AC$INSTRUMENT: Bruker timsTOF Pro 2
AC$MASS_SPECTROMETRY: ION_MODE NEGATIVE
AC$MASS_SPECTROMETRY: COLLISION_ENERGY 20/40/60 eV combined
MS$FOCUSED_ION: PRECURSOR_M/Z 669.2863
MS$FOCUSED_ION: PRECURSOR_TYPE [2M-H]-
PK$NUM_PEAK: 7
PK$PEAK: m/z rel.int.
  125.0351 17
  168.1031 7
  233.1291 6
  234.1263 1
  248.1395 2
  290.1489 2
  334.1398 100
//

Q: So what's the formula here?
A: C16H21N3O5
Q: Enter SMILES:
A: Cn1c(=O)ccn(CC(=O)N2C(C(=O)O)CC3CCCCC32)c1=O
